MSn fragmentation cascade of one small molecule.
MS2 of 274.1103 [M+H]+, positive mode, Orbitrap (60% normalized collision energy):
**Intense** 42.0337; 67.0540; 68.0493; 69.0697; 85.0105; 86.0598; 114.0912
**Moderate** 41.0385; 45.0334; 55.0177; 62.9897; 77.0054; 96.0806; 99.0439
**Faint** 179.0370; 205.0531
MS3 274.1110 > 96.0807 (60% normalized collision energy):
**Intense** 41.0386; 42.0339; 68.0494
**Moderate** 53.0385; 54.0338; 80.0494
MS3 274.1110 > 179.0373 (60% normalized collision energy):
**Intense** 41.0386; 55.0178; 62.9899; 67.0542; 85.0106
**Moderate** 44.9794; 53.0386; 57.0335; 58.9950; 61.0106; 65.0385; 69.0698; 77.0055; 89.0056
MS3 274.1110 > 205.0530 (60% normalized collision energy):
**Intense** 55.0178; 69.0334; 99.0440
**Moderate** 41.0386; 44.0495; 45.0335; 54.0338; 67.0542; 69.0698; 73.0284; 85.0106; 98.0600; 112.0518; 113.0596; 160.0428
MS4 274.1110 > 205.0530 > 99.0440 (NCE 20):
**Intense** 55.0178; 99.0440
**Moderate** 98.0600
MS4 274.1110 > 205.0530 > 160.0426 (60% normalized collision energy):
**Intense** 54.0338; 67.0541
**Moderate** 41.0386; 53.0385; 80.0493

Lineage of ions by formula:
C12H20NO4S+ -(C6H10O4S)-> C6H10N+
C12H20NO4S+ -(C4H7N)-> C8H13O4S+ -(C3H6O2S)-> C5H7O2+
1. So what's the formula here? C12H19NO4S
2. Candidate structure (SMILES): O=C(C1CCCCS1(=O)=O)N1CCOCC12CC2
